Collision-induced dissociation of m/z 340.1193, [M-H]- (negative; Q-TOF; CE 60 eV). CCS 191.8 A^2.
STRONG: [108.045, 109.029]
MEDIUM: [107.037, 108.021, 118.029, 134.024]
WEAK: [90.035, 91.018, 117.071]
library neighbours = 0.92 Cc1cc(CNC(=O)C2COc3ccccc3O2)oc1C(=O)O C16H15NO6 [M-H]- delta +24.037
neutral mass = 341.1263
candidate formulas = C19H19NO5 (+0.7 ppm), C12H25ClN3O4P (-1.6 ppm), C14H20ClF4N3 (-4.7 ppm); 62 CHNOPSFCl formulas within 10 ppm
formula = C19H19NO5
groups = carboxylic acid, amide, benzene ring
smiles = Cc1cccc(C(CC(=O)O)NC(=O)C2COc3ccccc3O2)c1
